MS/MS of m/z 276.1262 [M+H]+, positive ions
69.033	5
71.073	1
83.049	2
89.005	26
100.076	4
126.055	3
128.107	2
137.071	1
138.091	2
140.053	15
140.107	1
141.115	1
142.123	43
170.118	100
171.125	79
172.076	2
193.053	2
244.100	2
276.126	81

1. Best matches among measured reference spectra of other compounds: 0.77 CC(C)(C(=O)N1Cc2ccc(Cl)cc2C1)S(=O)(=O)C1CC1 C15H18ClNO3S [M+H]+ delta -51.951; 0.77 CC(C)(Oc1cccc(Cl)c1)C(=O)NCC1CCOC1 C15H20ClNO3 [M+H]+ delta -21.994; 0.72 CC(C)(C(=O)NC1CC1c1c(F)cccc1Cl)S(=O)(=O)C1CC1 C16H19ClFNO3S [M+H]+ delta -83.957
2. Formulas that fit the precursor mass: C12H21NO4S (-0.7 ppm), C10H15F2N5O2 (-1.7 ppm), C9H19F2NO6 (+3.2 ppm), C13H22FNS2 (+4.2 ppm); 8 CHNOPSFCl formulas within 5 ppm
3. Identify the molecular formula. C12H21NO4S
4. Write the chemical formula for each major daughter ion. 171.125 C9H17NO2+; 170.118 C9H16NO2+; 142.123 C8H16NO+; 100.076 C5H10NO+; 89.005 C3H5OS+; 69.033 C4H5O+
5. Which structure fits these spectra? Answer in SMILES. COC1CCN(C(=O)C(C)(C)S(=O)(=O)C2CC2)C1
6. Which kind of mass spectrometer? Orbitrap ID-X
7. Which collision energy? 20% (normalized)
